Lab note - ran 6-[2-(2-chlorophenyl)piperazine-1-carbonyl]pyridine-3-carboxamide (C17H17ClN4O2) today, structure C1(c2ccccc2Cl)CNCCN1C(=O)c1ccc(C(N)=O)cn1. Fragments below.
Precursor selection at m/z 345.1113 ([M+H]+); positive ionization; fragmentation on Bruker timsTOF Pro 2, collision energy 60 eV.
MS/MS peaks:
strong (>30%): 121.0398 148.0509 78.0344
medium (5-30%): 105.0453 130.0651 125.0157 103.0296 139.0501 115.0548 128.0624 116.0622 144.0813
weak (<5%): 103.0551 131.0251
CCS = 181.9
